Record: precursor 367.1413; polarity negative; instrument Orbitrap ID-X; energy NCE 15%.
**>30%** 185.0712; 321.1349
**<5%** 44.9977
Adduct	[M+HCOO]-
Neutral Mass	322.1430
Candidate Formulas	C18H18N4O2 (+0.4 ppm), C15H27FO2S2 (-1.7 ppm), C13H21F3N4S (-2.5 ppm); 20 CHNOPSFCl formulas within 5 ppm
Formula	C18H18N4O2
Neutral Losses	CH2O2 (formic acid from the adduct) to 321.1349
Smiles	O=C(Cn1cc(-c2ccccc2)ncc1=O)NCCn1cccc1
